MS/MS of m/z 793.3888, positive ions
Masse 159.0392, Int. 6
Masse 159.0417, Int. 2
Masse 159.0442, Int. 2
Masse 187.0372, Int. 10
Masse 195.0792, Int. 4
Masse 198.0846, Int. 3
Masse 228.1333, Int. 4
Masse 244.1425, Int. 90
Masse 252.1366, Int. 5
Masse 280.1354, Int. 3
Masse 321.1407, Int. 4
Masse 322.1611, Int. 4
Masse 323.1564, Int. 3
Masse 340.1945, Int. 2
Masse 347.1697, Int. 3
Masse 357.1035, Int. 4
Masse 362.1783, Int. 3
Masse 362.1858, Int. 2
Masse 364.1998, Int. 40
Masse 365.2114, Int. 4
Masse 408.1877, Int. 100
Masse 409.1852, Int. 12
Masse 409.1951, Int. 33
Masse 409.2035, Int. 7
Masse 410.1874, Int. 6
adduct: [2M+Na]+
formula: C21H27N3O4
fragments: 364.1998 C20H27N3NaO2+; 244.1425 C12H19N3NaO+; 187.0372 C9H8NaO3+
groups: carboxylic acid; methoxy; tertiary amine; benzene ring; pyrrolidine
smiles: C(=O)(O)C(c1cccc(OC)c1)N1CC2CCCC2(c2nc(C(C)C)no2)C1
instrument: Bruker timsTOF Pro 2
collision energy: 60 eV
ccs: 272.1
